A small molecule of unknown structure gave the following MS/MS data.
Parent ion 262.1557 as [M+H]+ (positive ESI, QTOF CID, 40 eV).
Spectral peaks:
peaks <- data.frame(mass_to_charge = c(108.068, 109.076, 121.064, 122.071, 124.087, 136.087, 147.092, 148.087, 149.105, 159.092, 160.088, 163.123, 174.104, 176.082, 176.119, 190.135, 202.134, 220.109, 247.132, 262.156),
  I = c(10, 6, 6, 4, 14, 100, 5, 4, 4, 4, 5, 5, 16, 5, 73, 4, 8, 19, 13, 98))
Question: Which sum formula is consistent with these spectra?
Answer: C14H19N3O2
Question: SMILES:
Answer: C1CC1C1CN(c2cc(CC)ncn2)CC1C(=O)O
